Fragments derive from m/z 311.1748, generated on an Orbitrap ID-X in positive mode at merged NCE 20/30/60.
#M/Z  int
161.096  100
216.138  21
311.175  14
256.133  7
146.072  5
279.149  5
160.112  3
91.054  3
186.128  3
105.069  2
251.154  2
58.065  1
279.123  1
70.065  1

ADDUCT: [M+H]+
FORMULA: C19H22N2O2
SMILES: CC(C)(C)c1ccc(C(=O)N2CC(Oc3ccncc3)C2)cc1
